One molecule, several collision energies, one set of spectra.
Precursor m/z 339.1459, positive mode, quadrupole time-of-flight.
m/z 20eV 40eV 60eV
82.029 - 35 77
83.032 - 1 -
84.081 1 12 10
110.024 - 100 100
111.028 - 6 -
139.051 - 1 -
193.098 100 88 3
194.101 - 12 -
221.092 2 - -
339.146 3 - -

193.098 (C10H13N2O2+) dominates at low energy and 110.024 (C5H4NO2+) at high energy.
ADDUCT	[M+H]+
FORMULA	C18H18N4O3
SMILES	Cc1cc(C(=O)N2CCCCC2c2nc(-c3ccccc3)no2)on1
